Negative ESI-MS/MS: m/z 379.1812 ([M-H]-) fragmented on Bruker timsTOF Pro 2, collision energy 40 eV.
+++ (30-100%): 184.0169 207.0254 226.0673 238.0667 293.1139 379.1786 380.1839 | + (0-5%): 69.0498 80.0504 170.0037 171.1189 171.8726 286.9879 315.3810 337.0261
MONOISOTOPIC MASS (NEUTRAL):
380.1882
Molecular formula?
C18H28N4O3S
Write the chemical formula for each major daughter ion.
170.0037 C5H4N3O2S-
2D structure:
C(=O)(CCC)NC1CCCN(c2ccc(S(=O)(=O)NCC3CC3)cn2)C1
Which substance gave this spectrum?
N-(1-{5-[(cyclopropylmethyl)sulfamoyl]pyridin-2-yl}piperidin-3-yl)butanamide
